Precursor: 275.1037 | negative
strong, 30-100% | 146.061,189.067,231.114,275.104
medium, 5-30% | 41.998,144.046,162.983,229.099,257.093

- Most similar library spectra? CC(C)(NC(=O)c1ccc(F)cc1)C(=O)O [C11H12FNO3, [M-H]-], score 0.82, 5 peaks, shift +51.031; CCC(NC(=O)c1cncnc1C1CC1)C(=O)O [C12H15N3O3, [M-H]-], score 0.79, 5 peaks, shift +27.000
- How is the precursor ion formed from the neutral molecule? [M-H]-
- Anyone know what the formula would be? C14H16N2O4
- Key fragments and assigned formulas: 257.093 C14H13N2O3-, 231.114 C13H15N2O2-, 189.067 C10H9N2O2-, 146.061 C9H8NO-, 41.998 CNO-
- Which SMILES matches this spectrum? N(CCCC(=O)O)C(=O)c1ccc2c(c1)CCC(=O)N2
- Instrument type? Orbitrap ID-X
- CE: 30% (normalized)
